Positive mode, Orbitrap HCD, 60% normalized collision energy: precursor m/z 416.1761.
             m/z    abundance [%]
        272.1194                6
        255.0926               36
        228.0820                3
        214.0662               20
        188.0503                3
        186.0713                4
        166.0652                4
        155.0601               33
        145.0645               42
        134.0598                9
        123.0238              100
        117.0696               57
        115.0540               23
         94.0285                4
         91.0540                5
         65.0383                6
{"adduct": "[M+H]+", "formula": "C25H22FN3O2", "precursor_ion": "C25H23FN3O2+", "diagnostic_ions": "91.0540 = benzyl/tropylium", "rdbe": "16", "smiles": "CC(=NNC(=O)C1CC1c1ccccc1)c1cccc(NC(=O)c2ccccc2F)c1"}
